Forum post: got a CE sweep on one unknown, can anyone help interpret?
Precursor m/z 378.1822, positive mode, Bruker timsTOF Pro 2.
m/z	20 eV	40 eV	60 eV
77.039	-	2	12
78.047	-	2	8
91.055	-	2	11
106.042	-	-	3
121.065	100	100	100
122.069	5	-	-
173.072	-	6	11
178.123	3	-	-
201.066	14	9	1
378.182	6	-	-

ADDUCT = [M+H]+
FRAGMENTS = 201.066 C11H9N2O2+, 173.072 C10H9N2O+, 121.065 C8H9O+, 91.055 C7H7+, 77.039 C6H5+
FORMULA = C22H23N3O3
SMILES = C(CC(=O)N(CC=C)Cc1ccc(OC)cc1)c1nc2ccccc2c(=O)[nH]1
NAME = N-[(4-methoxyphenyl)methyl]-3-(4-oxo-3,4-dihydroquinazolin-2-yl)-N-(prop-2-en-1-yl)propanamide
